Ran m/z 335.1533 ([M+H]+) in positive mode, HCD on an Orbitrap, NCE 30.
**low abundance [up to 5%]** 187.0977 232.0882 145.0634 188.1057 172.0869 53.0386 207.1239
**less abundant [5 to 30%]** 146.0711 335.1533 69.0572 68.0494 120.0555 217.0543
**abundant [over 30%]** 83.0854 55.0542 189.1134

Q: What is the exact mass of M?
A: 334.1463
Q: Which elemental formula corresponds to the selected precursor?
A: C16H23N4O2S+
Q: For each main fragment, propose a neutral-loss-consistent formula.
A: 189.1134 C10H13N4+, 146.0711 C8H8N3+, 83.0854 C6H11+, 69.0572 C4H7N+, 55.0542 C4H7+
Q: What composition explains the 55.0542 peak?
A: C4H7+
Q: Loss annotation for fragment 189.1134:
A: C6H10O2S
Q: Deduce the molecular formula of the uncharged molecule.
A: C16H22N4O2S
Q: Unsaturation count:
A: 8
Q: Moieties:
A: nitrile, sulfonamide, pyridine, piperazine
Q: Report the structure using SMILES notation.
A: N#Cc1ccnc(N2CCN(S(=O)(=O)CC3CCCC3)CC2)c1
